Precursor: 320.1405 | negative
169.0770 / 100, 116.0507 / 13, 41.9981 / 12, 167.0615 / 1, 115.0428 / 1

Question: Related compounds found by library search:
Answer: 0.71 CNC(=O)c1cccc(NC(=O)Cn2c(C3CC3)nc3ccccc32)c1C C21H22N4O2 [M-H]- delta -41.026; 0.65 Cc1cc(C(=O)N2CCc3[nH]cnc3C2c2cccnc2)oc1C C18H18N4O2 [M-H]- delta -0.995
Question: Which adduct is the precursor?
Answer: [M-H]-
Question: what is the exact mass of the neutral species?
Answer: 321.1477
Question: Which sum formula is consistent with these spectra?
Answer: C19H19N3O2
Question: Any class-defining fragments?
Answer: 41.9981 = cyanate
Question: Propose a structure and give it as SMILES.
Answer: CC(NC(=O)OCc1ccccc1)c1ncc(-c2ccccc2)[nH]1
Question: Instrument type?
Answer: Orbitrap ID-X, MSn scans merged into one pseudo-MS2
Question: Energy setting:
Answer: merged NCE 15/20/40/60
